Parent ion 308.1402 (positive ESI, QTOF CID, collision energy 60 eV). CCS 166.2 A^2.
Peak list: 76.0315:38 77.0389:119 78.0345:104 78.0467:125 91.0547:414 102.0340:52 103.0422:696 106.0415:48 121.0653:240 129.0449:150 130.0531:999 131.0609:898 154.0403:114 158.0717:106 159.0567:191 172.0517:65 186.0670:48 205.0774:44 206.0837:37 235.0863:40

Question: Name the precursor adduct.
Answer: [M+H]+
Question: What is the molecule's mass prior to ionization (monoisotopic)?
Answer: 307.1321
Question: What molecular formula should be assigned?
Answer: C18H17N3O2
Question: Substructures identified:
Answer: amide; methoxy; benzene ring; pyridine
Question: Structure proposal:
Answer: COc1cccc(CN(C)C(=O)c2ccnc3ccncc23)c1
